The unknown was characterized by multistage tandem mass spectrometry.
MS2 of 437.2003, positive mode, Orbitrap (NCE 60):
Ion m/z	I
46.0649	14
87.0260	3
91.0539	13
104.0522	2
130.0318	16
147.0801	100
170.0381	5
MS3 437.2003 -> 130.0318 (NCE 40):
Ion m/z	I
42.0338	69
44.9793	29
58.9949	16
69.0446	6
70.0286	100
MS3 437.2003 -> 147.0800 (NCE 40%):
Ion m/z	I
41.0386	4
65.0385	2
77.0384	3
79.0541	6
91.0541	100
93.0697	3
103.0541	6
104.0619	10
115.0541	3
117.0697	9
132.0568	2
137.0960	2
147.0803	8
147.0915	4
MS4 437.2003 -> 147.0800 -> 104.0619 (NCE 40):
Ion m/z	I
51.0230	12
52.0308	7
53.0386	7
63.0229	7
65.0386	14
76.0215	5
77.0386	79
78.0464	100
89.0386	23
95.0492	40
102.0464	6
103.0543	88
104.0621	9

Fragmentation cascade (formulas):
C24H29N4O2S+ -(C14H18N4OS)-> C10H11O+ -(C2H3O)-> C8H8+
Q: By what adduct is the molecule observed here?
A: [M+H]+
Q: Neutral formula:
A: C24H28N4O2S
Q: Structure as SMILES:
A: CC(C)c1ccc(C(=O)NC(Cc2ccccc2)c2nnc(N3CCSCC3)o2)cc1
